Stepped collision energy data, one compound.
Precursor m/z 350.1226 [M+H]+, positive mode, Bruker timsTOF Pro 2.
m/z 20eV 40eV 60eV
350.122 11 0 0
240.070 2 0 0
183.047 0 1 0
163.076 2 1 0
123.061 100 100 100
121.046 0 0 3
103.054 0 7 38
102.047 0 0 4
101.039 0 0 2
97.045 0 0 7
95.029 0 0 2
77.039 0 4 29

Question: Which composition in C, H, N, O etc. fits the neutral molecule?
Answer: C18H20FNO3S
Question: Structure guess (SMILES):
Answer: CCS(=O)(=O)c1cccc(CC(=O)NCc2ccc(C)c(F)c2)c1
